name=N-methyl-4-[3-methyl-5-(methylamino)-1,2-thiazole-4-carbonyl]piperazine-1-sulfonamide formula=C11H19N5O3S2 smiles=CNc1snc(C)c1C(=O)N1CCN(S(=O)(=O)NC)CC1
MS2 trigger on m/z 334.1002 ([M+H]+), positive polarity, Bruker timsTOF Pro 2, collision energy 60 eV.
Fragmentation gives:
strong, over 30%: 74.0064 [C2H4NS+],82.0294 [C4H4NO+],86.0064 [C3H4NS+],87.0921 [C4H11N2+],114.0011 [C4H4NOS+],128.0168 [C5H6NOS+],155.0276 [C6H7N2OS+]
medium, 5 to 30%: 84.9748,100.0220 [C4H6NS+],126.0014 [C5H4NOS+]
weak, up to 5%: 82.9956 [C4H3S+],83.0610 [C4H7N2+],85.0771 [C4H9N2+],94.0533 [C5H6N2+],99.0144 [C4H5NS+],127.0327 [C5H7N2S+],138.0019 [C6H4NOS+]
